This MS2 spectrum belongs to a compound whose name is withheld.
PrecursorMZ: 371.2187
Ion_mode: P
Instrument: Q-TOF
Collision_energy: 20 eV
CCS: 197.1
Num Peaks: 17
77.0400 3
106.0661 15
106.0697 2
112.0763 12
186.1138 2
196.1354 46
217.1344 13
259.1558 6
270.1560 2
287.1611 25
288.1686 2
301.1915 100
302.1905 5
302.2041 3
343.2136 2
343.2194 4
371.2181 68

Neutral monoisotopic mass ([M+H]+): 371.2187 - 1.0073 = 370.2114 Da
Formula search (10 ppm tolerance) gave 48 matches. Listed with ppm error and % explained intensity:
C19H26N6O2 -0.8 ppm, 96%
C17H31N4O3P -5.3 ppm, 93%
C17H25F3N6 +5.8 ppm, 92%
Formula C19H26N6O2 matches the most product ion signal (-0.8 ppm, 10 rings plus double bonds).
Explained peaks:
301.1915 C18H25N2O2+, loss of CH2N4
287.1611 C14H19N6O+, loss of C5H8O
217.1344 C13H17N2O+, loss of C6H10N4O
196.1354 C11H18NO2+, loss of C8H9N5
112.0763 C6H10NO+, loss of C13H17N5O
106.0661 C7H8N+, loss of C12H19N5O2
Interpreted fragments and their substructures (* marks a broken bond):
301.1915 *Cc1ccc(NC(=O)C2CCN(C(=O)C(C)(C)C)CC2)cc1
287.1611 *N1CCC(C(=O)Nc2ccc(Cc3nnn[nH]3)cc2)CC1
217.1344 *Cc1ccc(NC(=O)C2CCN(*)CC2)cc1
196.1354 *C(=O)C1CCN(C(=O)C(C)(C)C)CC1
Solution: 1-(2,2-dimethylpropanoyl)-N-{4-[(1H-1,2,3,4-tetrazol-5-yl)methyl]phenyl}piperidine-4-carboxamide (C19H26N6O2), SMILES CC(C)(C)C(=O)N1CCC(C(=O)Nc2ccc(Cc3nnn[nH]3)cc2)CC1.
